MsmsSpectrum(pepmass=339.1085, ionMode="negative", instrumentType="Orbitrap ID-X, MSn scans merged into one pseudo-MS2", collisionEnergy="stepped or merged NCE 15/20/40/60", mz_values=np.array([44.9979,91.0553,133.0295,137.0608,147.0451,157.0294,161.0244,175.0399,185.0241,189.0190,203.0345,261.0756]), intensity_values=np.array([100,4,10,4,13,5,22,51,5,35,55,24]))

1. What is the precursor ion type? [M+HCOO]-
2. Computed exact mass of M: 294.1103
3. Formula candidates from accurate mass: C15H18O6 (-0.1 ppm), C8H15F5N4O2 (-4.1 ppm), C16H14N4O2 (-4.7 ppm); 18 CHNOPSFCl formulas within 5 ppm
4. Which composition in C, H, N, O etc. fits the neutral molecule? C15H18O6
5. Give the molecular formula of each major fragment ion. 261.0756 C14H13O5-, 203.0345 C11H7O4-, 189.0190 C10H5O4-, 185.0241 C11H5O3-, 175.0399 C10H7O3-, 161.0244 C9H5O3-, 147.0451 C9H7O2-, 133.0295 C8H5O2-
6. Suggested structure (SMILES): COc1cc2oc(=O)ccc2cc1C(O)C(O)C(C)(C)O
7. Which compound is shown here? Angelitriol
